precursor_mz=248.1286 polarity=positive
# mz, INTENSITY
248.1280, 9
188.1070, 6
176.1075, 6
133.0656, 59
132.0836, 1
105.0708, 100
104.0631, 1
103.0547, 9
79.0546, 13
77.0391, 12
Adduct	[M+H-CH3OH]+
Formula	C15H21NO4
Precursor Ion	C14H18NO3+
Fragments	133.0656 C9H9O+, 105.0708 C8H9+, 77.0391 C6H5+
Groups	carboxylic acid; amide; methoxy; benzene ring
Name	3-[1-(3,5-dimethylphenyl)-N-(2-methoxyethyl)formamido]propanoic acid
Smiles	COCCN(CCC(=O)O)C(=O)c1cc(C)cc(C)c1
Instrument	Bruker timsTOF Pro 2
Collision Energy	40 eV
Ccs	155.9
